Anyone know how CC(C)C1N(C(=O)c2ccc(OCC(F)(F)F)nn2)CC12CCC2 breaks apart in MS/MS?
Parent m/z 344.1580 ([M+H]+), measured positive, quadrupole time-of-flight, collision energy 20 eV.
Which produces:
81.071:16 95.086:2 123.118:71 205.023:16 222.050:38 223.043:5 234.049:100 248.065:8 344.159:37
Ion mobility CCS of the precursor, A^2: 180.0
